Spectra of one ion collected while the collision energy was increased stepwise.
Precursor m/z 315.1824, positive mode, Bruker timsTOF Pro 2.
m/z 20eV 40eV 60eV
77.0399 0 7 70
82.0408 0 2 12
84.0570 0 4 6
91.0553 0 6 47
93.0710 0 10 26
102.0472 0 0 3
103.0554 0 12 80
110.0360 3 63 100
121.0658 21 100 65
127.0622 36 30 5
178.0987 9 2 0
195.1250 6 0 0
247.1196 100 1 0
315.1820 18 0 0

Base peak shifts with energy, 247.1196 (C12H15N4O2+) first, then 110.0360 (C4H4N3O+) at the top of the ramp.
Adduct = [M+H]+
Fragments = 247.1196 C12H15N4O2+, 127.0622 C4H7N4O+, 121.0658 C8H9O+, 110.0360 C4H4N3O+, 103.0554 C8H7+, 93.0710 C7H9+, 91.0553 C7H7+, 82.0408 C3H4N3+
Formula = C17H22N4O2
Smiles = c1cc(O)cc(C(C)NC(=O)Nc2cnn(C(C)C3CC3)c2)c1
